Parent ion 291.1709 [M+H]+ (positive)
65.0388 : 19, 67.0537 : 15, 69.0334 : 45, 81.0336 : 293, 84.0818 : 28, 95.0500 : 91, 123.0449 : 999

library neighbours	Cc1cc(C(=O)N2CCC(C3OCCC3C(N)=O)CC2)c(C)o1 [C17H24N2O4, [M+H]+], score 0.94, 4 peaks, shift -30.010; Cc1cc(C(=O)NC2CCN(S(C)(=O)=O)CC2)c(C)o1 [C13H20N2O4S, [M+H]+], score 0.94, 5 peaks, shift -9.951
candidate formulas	C13H23FN2O4 (-1.9 ppm), C16H22N2O3 (+2.0 ppm), C16H22F4 (-7.4 ppm), C16H25ClF2 (+8.1 ppm); 14 CHNOPSFCl formulas within 10 ppm
formula	C16H22N2O3
diagnostic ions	84.0818 = tetrahydropyridinium (piperidine type)
smiles	C1CC1C(=O)N1CCC(NC(=O)c2cc(C)oc2C)CC1
instrument	Bruker timsTOF Pro 2
collision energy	60 eV
ccs	169.3
